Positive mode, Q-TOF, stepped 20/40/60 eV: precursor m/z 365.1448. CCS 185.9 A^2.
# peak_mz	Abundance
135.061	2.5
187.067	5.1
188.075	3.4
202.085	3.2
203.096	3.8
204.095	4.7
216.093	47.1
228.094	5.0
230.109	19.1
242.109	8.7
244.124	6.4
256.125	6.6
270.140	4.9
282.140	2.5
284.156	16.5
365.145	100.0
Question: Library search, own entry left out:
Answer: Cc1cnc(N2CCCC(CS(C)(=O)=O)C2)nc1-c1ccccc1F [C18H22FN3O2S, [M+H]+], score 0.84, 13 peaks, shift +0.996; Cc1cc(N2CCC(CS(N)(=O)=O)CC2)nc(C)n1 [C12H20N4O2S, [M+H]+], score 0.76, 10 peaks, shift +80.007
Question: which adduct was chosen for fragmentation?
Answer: [M+H]+
Question: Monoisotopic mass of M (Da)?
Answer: 364.1369
Question: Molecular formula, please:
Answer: C17H21FN4O2S
Question: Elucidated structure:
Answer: C(C1CCN(c2ncc(C)c(-c3ccccc3F)n2)CC1)S(N)(=O)=O
